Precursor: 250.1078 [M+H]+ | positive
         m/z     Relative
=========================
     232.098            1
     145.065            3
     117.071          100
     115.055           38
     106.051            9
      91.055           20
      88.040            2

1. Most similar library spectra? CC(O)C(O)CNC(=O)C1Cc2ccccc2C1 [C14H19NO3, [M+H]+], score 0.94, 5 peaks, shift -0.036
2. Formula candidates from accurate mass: C13H15NO4 (+1.7 ppm), C11H17F2NOS (+2.5 ppm), C14H11N5 (-3.7 ppm), C8H15F4NO3 (+6.9 ppm); 10 CHNOPSFCl formulas within 10 ppm
3. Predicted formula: C13H15NO4
4. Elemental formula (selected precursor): C13H16NO4+
5. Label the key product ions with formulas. 117.071 C9H9+; 115.055 C9H7+; 106.051 C3H8NO3+; 91.055 C7H7+
6. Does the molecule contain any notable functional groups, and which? carboxylic acid, amide, alcohol, benzene ring
7. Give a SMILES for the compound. O=C(NC(CO)C(=O)O)C1Cc2ccccc2C1
8. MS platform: Bruker timsTOF Pro 2
9. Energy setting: 20/40/60 eV combined
10. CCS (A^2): 156.0
